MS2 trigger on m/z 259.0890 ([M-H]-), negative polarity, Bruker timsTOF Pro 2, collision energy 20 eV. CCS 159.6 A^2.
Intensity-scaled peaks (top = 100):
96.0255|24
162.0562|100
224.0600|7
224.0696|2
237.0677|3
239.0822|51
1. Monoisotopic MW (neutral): 260.0961
2. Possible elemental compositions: C14H13FN2O2 (+0.7 ppm), C13H18ClFO2 (-6.4 ppm), C7H10F2N8O (+6.6 ppm); 23 CHNOPSFCl formulas within 10 ppm
3. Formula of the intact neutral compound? C14H13FN2O2
4. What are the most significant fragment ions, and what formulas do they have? 239.0822 C14H11N2O2-, 224.0600 C13H8N2O2-, 162.0562 C9H8NO2-, 96.0255 C5H3FN-
5. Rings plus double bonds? 9
6. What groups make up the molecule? amide; phenol; benzene ring; pyridine; aryl fluoride
7. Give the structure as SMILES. Cc1ccc(NC(=O)c2ccncc2F)c(C)c1O
